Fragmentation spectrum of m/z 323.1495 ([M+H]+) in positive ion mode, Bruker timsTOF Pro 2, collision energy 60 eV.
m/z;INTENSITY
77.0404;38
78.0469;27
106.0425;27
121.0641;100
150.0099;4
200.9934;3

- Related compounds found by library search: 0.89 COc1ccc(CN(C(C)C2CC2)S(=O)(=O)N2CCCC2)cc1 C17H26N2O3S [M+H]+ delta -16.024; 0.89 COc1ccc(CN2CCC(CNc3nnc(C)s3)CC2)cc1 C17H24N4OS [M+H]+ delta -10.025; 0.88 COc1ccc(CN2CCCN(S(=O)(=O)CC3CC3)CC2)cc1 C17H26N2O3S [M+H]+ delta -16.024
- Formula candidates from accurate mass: C18H18N4O2 (-2.3 ppm), C10H20ClFN8O (-3.2 ppm), C11H23F4N2O2P (-3.4 ppm), C12H23ClF4N2O (-4.0 ppm), C15H21F3O4 (+9.4 ppm); 38 CHNOPSFCl formulas within 10 ppm
- Predicted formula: C18H18N4O2
- Key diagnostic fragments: 121.0641 = methoxybenzyl; 77.0404 = phenyl
- Substance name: N-[(4-methoxyphenyl)methyl]-N-(prop-2-en-1-yl)imidazo[1,2-a]pyrimidine-2-carboxamide
- Which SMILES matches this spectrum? C=CCN(Cc1ccc(OC)cc1)C(=O)c1cn2cccnc2n1
